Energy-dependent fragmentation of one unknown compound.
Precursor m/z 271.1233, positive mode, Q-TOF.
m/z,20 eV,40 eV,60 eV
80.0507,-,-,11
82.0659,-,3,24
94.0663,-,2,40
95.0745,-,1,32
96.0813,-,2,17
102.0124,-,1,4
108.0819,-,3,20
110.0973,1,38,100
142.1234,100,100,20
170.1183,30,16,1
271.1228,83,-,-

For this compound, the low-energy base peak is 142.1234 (C8H16NO+) and the high-energy base peak is 110.0973 (C7H12N+).
- Which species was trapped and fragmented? [M+H]+
- Formula: C11H18N4O2S
- Output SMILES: N1(CC(=O)Nc2nncs2)CCCC(COC)C1
